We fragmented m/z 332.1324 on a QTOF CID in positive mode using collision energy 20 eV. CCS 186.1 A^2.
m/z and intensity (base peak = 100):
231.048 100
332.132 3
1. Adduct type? [M+H]+
2. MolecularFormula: C18H21NO3S
3. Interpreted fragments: 231.048 C13H11O2S+
4. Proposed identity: 4-(4-methoxyphenyl)-5-methyl-N-(oxan-4-yl)thiophene-2-carboxamide
5. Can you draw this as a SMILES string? COc1ccc(-c2cc(C(=O)NC3CCOCC3)sc2C)cc1
